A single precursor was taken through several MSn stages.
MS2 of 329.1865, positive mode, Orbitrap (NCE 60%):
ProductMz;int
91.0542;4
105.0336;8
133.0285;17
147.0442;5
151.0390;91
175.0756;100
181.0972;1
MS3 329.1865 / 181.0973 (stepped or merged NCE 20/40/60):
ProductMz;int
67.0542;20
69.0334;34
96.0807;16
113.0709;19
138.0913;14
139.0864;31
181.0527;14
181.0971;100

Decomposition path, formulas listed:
C19H25N2O3+, minus C10H12O gives C9H13N2O2+
Adduct	[M+H]+
Formula	C19H24N2O3
Name	8-(3,3-dimethyl-2,3-dihydro-1-benzofuran-7-carbonyl)-2,8-diazaspiro[4.5]decan-3-one
Smiles	C1CN(C(=O)c2cccc3c2OCC3(C)C)CCC12CNC(=O)C2
